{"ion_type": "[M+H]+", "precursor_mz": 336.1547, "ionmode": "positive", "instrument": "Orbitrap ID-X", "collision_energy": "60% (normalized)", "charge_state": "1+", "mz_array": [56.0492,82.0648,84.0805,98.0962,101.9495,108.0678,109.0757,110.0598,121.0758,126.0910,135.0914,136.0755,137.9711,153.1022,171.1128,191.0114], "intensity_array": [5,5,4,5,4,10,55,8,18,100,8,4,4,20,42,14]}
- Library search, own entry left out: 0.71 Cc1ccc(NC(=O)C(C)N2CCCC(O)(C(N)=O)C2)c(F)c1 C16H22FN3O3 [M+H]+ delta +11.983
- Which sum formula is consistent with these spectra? C16H21N3O5
- Formula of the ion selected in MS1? C16H22N3O5+
- Exercise: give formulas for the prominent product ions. 171.1128 C8H15N2O2+; 153.1022 C8H13N2O+; 135.0914 C8H11N2+; 126.0910 C7H12NO+; 121.0758 C7H9N2+; 110.0598 C6H8NO+; 109.0757 C6H9N2+; 108.0678 C6H8N2+
- Substructures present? amide; alcohol; tertiary amine; benzene ring; piperidine
- Tentative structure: CC(C(=O)Nc1ccc2c(c1)OCO2)N1CCCC(O)(C(N)=O)C1
